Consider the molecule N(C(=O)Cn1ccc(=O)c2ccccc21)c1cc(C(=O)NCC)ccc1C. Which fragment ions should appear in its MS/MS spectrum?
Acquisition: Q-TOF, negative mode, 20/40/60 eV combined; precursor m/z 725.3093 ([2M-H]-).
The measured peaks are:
Major: m/z 362.152 [C21H20N3O3-]
Moderate: m/z 158.062 [C10H8NO-],203.083 [C11H11N2O2-]
Minor: m/z 132.045 [C8H6NO-],144.046 [C9H6NO-],184.040 [C11H6NO2-]
Ion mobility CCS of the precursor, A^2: 259.4
